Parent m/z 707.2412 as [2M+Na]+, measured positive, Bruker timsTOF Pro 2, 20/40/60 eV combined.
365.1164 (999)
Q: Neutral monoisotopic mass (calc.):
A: 342.1263
Q: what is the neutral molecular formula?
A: C16H18N6OS
